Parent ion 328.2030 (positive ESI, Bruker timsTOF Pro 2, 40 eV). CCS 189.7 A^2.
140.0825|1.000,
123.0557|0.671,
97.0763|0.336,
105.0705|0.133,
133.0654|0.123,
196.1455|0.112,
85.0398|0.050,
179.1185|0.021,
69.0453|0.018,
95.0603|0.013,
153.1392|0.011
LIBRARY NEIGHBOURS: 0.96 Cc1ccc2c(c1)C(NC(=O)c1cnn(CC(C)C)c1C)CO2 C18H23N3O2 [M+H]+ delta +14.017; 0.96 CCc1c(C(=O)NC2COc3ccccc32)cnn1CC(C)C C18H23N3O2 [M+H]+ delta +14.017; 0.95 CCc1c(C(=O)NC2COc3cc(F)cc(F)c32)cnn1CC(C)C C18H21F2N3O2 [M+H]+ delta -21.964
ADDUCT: [M+H]+
CANDIDATE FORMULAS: C10H27FN7O2P (+2.9 ppm), C19H25N3O2 (+3.2 ppm), C14H31FNO4P (-5.3 ppm); 27 CHNOPSFCl formulas within 10 ppm
FORMULA: C19H25N3O2
PRECURSOR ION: C19H26N3O2+
RDBE: 9
GROUPS: amide; benzene ring; pyrazole
SMILES: CCc1c(C(=O)NC2COc3ccc(C)cc32)cnn1CC(C)C
